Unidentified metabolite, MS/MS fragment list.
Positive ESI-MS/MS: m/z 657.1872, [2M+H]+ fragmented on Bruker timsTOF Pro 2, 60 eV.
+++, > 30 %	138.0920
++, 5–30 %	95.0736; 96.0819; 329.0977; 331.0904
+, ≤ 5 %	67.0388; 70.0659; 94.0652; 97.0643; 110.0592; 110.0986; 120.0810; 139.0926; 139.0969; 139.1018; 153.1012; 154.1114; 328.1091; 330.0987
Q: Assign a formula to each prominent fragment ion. 96.0819 C6H10N+; 94.0652 C6H8N+. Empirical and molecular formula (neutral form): C14H17FN2O4S. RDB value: 7. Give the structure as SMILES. Cc1noc(C)c1CC(C)NS(=O)(=O)c1cc(O)cc(F)c1.
